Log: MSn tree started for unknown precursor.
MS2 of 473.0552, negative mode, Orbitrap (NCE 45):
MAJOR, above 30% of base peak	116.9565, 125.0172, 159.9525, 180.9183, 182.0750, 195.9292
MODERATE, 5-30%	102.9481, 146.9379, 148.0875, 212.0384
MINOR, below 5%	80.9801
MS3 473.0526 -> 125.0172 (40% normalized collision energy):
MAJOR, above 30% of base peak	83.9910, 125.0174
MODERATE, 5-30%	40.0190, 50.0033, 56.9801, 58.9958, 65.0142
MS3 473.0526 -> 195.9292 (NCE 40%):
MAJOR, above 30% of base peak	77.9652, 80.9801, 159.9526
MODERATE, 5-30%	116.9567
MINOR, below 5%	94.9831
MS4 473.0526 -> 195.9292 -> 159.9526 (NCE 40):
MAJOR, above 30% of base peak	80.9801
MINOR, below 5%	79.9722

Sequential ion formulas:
C18H22ClN4O3S3- -(C13H17ClN2O3S2)-> C5H5N2S-
C18H22ClN4O3S3- -(C14H19N3OS)-> C4H3ClNO2S2- -(ClH)-> C4H2NO2S2-
Question: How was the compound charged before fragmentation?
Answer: [M-H]-
Question: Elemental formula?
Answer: C18H23ClN4O3S3
Question: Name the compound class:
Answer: Organoheterocyclic compounds > Piperidines > Piperidinecarboxylic acids and derivatives
Question: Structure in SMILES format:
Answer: CCN1CCc2nc(NC(=O)C3CCN(S(=O)(=O)c4ccc(Cl)s4)CC3)sc2C1
